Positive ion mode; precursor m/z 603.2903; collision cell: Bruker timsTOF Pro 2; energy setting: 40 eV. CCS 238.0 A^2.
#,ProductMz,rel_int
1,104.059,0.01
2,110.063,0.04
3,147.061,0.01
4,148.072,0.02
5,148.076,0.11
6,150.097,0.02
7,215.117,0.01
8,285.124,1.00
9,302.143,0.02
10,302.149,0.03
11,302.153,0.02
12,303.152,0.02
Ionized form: [2M+H]+. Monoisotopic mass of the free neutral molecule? 301.1426. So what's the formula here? C16H19N3O3. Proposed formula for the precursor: C32H39N6O6+. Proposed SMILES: c12cccc(O)c1N(C(=O)c1cc(C(C)(C)N)no1)CCC2.
